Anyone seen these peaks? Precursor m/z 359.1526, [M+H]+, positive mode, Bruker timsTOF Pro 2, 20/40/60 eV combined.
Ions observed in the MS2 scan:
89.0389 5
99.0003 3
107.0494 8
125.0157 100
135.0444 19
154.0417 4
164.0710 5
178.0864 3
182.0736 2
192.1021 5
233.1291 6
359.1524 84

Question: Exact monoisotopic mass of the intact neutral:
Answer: 358.1448
Question: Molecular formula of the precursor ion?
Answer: C20H24ClN2O2+
Question: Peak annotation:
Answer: 233.1291 C13H17N2O2+, 192.1021 C11H14NO2+, 164.0710 C9H10NO2+, 154.0417 C8H9ClN+, 135.0444 C8H7O2+, 125.0157 C7H6Cl+, 107.0494 C7H7O+, 89.0389 C7H5+
Question: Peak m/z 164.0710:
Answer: C9H10NO2+
Question: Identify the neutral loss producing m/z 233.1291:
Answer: C7H7Cl
Question: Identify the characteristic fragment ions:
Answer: 125.0157 = chlorobenzyl
Question: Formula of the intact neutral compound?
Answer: C20H23ClN2O2
Question: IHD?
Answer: 10
Question: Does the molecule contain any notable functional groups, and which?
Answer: carboxylic acid; tertiary amine; benzene ring; aryl chloride
Question: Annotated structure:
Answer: O=C(O)c1ccc(CN2CCCN(Cc3ccc(Cl)cc3)CC2)cc1
